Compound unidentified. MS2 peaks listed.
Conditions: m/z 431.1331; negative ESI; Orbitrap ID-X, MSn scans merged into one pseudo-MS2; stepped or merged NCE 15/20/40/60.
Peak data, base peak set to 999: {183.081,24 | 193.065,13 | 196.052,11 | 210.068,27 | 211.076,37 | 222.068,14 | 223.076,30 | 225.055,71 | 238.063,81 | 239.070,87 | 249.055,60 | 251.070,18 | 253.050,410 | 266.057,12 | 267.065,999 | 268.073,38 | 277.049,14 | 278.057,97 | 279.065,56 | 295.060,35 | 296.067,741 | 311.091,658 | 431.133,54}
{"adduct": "[M-H]-", "neutral_mass": "432.1420", "fragments": "311.091 C18H15O5-, 296.067 C17H12O5-, 278.057 C17H10O4-, 267.065 C16H11O4-, 253.050 C15H9O4-, 239.070 C15H11O3-, 238.063 C15H10O3-, 225.055 C14H9O3-", "formula": "C22H24O9", "class": "Benzenoids / Anthracenes", "name": "Homonataloin B", "smiles": "COc1c(O)ccc2c1C(=O)c1c(O)cc(C)cc1C2C1OC(CO)C(O)C(O)C1O", "main_genus": "Aloe"}
